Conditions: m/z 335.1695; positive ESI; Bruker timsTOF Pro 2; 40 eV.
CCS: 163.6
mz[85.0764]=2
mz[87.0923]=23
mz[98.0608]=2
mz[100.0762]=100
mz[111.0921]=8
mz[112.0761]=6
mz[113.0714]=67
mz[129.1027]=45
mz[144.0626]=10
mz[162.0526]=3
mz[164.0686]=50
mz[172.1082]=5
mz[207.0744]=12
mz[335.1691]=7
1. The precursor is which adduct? [M+H]+
2. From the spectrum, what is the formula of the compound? C14H21F3N4O2
3. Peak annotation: 164.0686 C7H9F3N+; 129.1027 C6H13N2O+; 113.0714 C5H9N2O+; 100.0762 C5H10NO+; 87.0923 C4H11N2+
4. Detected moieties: lactam; secondary amine; urea; piperidine; pyrrolidine; trifluoromethyl
5. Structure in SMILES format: CN1CCN(C(=O)NCC23CNCC2(C(F)(F)F)C3)CCC1=O
